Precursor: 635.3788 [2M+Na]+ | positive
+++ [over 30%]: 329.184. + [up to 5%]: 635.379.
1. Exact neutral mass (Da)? 306.1943
2. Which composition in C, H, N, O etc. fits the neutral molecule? C17H26N2O3
3. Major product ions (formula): 329.184 C17H26N2NaO3+
4. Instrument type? Bruker timsTOF Pro 2
5. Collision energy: 20 eV
6. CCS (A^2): 243.1
